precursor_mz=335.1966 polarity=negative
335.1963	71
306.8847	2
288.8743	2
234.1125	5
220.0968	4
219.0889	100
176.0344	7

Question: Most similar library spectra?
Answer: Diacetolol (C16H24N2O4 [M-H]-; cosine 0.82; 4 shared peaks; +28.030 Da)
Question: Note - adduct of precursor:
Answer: [M-H]-
Question: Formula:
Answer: C18H28N2O4
Question: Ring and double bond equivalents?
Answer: 6
Question: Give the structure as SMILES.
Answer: CCCC(=O)Nc1ccc(OCC(O)CNC(C)C)c(C(C)=O)c1
Question: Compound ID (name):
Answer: acebutolol
Question: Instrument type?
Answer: Orbitrap ID-X
Question: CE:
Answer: NCE 20%
